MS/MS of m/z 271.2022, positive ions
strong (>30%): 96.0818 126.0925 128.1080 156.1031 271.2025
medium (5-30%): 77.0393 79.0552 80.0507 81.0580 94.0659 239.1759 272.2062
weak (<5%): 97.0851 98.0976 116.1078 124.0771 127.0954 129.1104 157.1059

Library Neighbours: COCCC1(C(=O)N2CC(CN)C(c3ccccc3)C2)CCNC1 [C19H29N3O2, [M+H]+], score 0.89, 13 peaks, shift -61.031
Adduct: [M+H]+
Formula: C14H26N2O3
Rdbe: 3
Smiles: COCCC1(C(=O)N2CCOC(C)(C)C2)CCNC1
Name: 4-[3-(2-methoxyethyl)pyrrolidine-3-carbonyl]-2,2-dimethylmorpholine
Instrument: Bruker timsTOF Pro 2
Collision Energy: stepped 20/40/60 eV
Ccs: 164.7
